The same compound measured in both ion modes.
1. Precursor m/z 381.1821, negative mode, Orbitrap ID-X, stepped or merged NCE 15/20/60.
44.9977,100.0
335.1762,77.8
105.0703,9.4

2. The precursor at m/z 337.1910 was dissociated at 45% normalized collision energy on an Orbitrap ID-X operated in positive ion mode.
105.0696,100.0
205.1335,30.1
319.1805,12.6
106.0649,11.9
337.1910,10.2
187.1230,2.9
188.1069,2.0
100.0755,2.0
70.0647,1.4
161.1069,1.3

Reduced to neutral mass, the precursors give 336.1839 from 381.1821 as [M+HCOO]-, 336.1837 from 337.1910 as [M+H]+.
formula: C21H24N2O2
fragments: from the [M+H]+ precursor, 319.1805 C21H23N2O+; 205.1335 C12H17N2O+; 106.0649 C7H8N+; 105.0696 C8H9+
smiles: Cc1cccc(CC(=O)Nc2ccc(C)c(N3CCCCC3=O)c2)c1
name: N-[4-methyl-3-(2-oxopiperidin-1-yl)phenyl]-2-(3-methylphenyl)acetamide
